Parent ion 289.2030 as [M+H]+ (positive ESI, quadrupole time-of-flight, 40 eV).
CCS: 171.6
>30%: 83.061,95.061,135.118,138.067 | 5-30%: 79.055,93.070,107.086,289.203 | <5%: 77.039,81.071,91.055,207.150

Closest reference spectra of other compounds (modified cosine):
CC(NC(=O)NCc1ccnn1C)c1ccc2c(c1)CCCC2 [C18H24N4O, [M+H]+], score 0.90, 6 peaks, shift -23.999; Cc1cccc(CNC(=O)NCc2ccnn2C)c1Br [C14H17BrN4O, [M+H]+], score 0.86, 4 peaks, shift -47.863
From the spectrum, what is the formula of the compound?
C16H24N4O
Calculated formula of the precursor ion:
C16H25N4O+
Fragment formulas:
138.067 C6H8N3O+; 135.118 C10H15+; 95.061 C5H7N2+
Inferred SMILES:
Cn1cc(CNC(=O)NC23CC4CC(CC(C4)C2)C3)cn1
